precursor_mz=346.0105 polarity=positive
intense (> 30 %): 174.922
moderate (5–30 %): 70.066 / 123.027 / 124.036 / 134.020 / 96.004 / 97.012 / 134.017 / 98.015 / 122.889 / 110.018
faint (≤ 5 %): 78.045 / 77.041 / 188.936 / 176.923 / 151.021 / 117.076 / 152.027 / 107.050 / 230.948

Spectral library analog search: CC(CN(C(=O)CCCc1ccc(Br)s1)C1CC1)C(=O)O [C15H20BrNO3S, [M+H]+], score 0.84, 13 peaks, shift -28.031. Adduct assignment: [M+H]+. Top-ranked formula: C13H16BrNO3S. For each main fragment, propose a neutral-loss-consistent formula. 174.922 C5H4BrS+; 134.020 C8H6S+; 124.036 C7H8S+; 123.027 C7H7S+; 110.018 C6H6S+; 97.012 C5H5S+; 96.004 C5H4S+; 70.066 C4H8N+. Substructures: carboxylic acid; amide; pyrrolidine; thiophene; aryl bromide. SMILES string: O=C(O)C1CCCN1C(=O)CCCc1ccc(Br)s1. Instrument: Bruker timsTOF Pro 2. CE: 60 eV. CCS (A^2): 162.7.
